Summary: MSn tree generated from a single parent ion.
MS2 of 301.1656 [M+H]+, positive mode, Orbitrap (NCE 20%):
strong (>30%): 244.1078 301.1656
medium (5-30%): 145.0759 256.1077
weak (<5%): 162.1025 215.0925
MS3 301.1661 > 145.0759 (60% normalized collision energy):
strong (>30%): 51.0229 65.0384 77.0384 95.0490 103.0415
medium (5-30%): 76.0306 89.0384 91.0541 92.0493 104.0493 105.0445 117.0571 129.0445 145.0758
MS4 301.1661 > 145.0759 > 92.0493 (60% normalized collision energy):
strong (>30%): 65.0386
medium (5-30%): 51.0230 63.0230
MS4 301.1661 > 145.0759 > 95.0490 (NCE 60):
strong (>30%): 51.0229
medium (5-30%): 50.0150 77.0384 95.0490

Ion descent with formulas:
C16H21N4O2+ -(C7H12N2O2)-> C9H9N2+ -(C3H3N)-> C6H6N+
formula: C16H20N4O2
smiles: CCN1CC(C(=O)NCc2nc3ccccc3n2C)CC1=O
